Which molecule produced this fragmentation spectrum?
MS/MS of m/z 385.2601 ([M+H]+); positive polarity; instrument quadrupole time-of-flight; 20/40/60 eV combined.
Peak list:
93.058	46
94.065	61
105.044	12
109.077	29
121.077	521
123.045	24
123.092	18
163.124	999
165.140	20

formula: C22H32N4O2
smiles: Cc1cc(C(=O)NC2CCN(Cc3ccc(N(C)C(C)C)nc3)CC2)c(C)o1
